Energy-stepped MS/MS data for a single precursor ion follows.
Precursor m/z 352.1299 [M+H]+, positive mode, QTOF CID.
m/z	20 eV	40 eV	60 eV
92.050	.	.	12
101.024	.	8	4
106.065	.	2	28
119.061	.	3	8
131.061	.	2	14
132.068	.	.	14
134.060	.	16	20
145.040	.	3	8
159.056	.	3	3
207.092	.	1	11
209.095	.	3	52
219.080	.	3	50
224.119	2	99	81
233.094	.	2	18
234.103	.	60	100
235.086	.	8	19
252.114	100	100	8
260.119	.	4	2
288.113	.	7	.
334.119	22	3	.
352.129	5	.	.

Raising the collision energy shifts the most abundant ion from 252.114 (C15H14N3O+) to 234.103 (C15H12N3+).
Q: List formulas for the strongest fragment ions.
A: 334.119 C19H16N3O3+, 252.114 C15H14N3O+, 235.086 C15H11N2O+, 234.103 C15H12N3+, 224.119 C14H14N3+, 207.092 C14H11N2+, 134.060 C8H8NO+, 131.061 C8H7N2+
Q: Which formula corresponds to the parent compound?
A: C19H17N3O4
Q: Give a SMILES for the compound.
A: Cc1ccc(-c2nc3ccccc3nc2O)c(NC(=O)CCC(=O)O)c1
